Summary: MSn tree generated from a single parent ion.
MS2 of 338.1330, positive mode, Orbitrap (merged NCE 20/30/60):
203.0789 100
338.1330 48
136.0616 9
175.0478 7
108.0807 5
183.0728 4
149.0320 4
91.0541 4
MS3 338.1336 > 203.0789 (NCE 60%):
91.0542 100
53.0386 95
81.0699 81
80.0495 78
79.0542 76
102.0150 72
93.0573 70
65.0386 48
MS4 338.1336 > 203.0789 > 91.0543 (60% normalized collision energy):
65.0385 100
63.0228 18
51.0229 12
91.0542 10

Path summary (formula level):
C14H15F3N7+ -(C5H5N5)-> C9H10F3N2+
adduct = [M+H]+
formula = C14H14F3N7
smiles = FC(F)(F)c1nc(CNc2ncnc3nc[nH]c23)c2n1CCCC2
